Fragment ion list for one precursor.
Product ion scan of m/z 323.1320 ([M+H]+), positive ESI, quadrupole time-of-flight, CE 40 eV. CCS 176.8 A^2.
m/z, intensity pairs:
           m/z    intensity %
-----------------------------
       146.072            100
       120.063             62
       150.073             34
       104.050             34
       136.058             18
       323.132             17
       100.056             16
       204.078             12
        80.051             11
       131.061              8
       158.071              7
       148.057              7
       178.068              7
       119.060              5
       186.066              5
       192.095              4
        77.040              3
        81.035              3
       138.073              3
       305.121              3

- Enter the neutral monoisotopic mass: 322.1241
- Formula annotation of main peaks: 150.073 C6H10F2NO+; 136.058 C5H8F2NO+; 120.063 C5H8F2N+; 104.050 C4H7FNO+; 100.056 C5H7FN+
- Assign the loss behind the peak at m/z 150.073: C9H7N3O
- Which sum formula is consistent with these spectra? C15H16F2N4O2
- Functional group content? amide; alcohol; benzene ring; pyrrolidine
- SMILES: O=C(Cn1cnc(-c2ccccc2)n1)N1CC(F)(F)CC1CO
